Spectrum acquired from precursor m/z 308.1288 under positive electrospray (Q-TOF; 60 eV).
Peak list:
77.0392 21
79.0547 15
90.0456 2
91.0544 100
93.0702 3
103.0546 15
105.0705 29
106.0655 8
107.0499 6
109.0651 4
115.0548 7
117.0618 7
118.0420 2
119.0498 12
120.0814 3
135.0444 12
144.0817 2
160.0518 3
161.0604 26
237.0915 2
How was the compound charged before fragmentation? [M+H]+
Determine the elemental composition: C19H17NO3
Give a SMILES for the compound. CCc1ccc(NC(=O)c2cc(=O)c3cc(C)ccc3o2)cc1
